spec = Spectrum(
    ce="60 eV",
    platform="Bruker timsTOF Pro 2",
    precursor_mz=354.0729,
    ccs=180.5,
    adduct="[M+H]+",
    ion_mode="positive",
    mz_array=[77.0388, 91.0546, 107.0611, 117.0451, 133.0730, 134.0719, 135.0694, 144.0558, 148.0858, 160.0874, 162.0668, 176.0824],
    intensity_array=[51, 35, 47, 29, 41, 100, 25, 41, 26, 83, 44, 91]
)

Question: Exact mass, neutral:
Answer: 353.0646
Question: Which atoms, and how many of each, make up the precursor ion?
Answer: C15H14F2N3O3S+
Question: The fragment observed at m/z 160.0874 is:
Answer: C9H10N3+
Question: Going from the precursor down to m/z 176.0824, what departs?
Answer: C6H4F2O2S
Question: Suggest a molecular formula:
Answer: C15H13F2N3O3S
Question: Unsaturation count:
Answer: 10
Question: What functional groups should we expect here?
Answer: aniline nitrogen; sulfonamide; benzene ring; furan; pyrazole; aryl fluoride
Question: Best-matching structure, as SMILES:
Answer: Cc1ccc(-c2n[nH]c(NS(=O)(=O)c3ccc(F)c(F)c3)c2C)o1
Question: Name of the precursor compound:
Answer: 3,4-difluoro-N-[4-methyl-3-(5-methylfuran-2-yl)-1H-pyrazol-5-yl]benzene-1-sulfonamide
